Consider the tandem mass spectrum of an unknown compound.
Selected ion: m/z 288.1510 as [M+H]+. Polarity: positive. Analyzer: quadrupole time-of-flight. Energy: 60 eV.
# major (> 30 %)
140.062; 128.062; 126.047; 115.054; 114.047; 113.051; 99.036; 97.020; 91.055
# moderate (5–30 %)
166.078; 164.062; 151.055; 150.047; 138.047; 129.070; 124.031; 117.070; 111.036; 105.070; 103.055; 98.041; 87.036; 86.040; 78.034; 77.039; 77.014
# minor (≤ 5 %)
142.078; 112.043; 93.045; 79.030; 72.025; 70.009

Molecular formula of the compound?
C16H18FN3O
Assigned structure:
Fc1cnc(N2CCC(c3ccccc3)C(CO)C2)nc1
